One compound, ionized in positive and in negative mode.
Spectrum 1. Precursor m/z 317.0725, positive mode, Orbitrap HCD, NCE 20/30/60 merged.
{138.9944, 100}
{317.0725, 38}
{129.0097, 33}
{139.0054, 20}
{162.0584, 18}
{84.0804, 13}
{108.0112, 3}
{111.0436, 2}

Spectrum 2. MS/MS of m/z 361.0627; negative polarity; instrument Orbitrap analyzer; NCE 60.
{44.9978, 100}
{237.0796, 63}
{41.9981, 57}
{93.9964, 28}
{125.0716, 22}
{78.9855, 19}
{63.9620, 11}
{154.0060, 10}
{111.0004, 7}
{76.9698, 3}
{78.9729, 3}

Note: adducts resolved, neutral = 316.0652 from 317.0725 as [M+H]+; 316.0645 from 361.0627 as [M+HCOO]-.
Q: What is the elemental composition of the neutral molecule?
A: C13H17ClN2O3S
Q: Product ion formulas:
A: from the [M+H]+ precursor, 162.0584 C6H12NO2S+, 138.9944 C7H4ClO+, 84.0804 C5H10N+
Q: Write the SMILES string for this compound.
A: CS(=O)(=O)N1CCCC(NC(=O)c2cccc(Cl)c2)C1
